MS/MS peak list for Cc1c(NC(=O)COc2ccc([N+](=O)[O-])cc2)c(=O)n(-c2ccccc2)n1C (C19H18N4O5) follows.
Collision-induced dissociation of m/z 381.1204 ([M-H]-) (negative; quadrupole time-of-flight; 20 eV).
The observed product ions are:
strong (>30%): 138.0194
medium (5-30%): 323.1150 381.1208 204.0774 366.0963
weak (<5%): 229.0858
Ion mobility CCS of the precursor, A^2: 196.6
